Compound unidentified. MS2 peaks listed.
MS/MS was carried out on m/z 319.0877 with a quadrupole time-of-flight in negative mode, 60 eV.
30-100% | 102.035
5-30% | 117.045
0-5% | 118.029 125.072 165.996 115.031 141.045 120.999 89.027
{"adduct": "[M-H]-", "formula": "C14H16N4O3S", "smiles": "CN(C)Cc1nc(CNS(=O)(=O)c2cccc(C#N)c2)co1", "name": "3-cyano-N-({2-[(dimethylamino)methyl]-1,3-oxazol-4-yl}methyl)benzene-1-sulfonamide"}
